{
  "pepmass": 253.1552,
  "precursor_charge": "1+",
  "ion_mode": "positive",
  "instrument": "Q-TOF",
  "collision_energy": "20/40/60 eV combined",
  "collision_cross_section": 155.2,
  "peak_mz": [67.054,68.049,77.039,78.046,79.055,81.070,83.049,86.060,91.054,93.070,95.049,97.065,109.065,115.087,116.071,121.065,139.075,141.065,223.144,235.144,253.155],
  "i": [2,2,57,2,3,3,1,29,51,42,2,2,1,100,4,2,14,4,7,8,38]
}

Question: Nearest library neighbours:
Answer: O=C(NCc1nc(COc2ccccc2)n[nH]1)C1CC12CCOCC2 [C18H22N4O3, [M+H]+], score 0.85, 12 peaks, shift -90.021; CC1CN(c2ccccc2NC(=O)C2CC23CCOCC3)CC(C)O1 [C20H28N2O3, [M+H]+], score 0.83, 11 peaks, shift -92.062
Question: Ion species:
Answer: [M+H]+
Question: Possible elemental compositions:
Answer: C13H20N2O3 (+2.1 ppm), C11H25O4P (-4.5 ppm), C11H17FN6 (-7.7 ppm); 10 CHNOPSFCl formulas within 10 ppm
Question: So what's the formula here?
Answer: C13H20N2O3
Question: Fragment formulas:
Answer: 115.087 C5H11N2O+; 91.054 C7H7+; 77.039 C6H5+
Question: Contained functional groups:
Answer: amide
Question: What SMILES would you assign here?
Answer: CNC(=O)C1CN(C(=O)C2CC23CCOCC3)C1
